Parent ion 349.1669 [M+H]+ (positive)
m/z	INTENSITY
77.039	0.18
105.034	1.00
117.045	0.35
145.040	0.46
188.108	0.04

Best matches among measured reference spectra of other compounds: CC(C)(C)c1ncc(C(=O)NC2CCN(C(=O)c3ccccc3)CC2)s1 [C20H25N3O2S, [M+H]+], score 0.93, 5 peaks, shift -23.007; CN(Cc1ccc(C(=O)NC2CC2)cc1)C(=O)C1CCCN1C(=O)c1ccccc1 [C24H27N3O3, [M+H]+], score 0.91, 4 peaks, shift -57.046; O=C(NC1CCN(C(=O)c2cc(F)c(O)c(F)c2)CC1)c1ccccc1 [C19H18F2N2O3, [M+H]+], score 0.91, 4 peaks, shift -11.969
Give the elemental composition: C20H20N4O2
Assign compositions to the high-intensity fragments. 188.108 C12H14NO+, 145.040 C8H5N2O+, 117.045 C7H5N2+, 105.034 C7H5O+, 77.039 C6H5+
Anything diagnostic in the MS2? 105.034 = benzoyl, 77.039 = phenyl
DBE: 13
functional_groups: amide; benzene ring; piperidine; pyrimidine
Molecular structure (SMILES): O=C(NC1CCN(C(=O)c2ccccc2)CC1)c1cc2cccn2cn1
Instrument: Bruker timsTOF Pro 2
CE: 40 eV
CCS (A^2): 182.5
